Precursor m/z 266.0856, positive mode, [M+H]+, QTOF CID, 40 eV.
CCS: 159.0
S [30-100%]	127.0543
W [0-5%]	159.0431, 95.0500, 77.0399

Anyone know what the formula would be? C13H15NO3S. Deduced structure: CC(O)CNS(=O)(=O)c1ccc2ccccc2c1.
